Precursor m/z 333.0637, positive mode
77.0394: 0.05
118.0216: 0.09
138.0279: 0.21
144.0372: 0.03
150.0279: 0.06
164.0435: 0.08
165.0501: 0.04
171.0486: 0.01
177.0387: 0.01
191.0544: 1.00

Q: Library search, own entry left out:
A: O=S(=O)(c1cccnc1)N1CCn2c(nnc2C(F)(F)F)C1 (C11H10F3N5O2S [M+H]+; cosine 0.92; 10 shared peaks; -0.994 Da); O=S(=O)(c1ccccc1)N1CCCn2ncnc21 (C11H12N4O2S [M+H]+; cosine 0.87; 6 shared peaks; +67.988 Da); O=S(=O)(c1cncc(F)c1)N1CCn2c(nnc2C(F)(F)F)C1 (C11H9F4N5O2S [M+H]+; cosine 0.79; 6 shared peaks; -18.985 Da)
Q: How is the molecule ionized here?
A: [M+H]+
Q: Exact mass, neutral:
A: 332.0555
Q: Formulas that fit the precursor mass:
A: C12H11F3N4O2S (+2.8 ppm), C10H13F4N2O4P (+4.6 ppm), C12H23Cl2O2PS (+9.3 ppm); 98 CHNOPSFCl formulas within 10 ppm
Q: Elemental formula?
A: C12H11F3N4O2S
Q: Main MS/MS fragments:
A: 191.0544 C6H6F3N4+, 138.0279 C3H3F3N3+, 118.0216 C3H2F2N3+
Q: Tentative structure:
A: O=S(=O)(c1ccccc1)N1CCn2c(nnc2C(F)(F)F)C1
Q: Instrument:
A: Bruker timsTOF Pro 2
Q: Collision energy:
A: 40 eV
Q: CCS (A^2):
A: 165.9
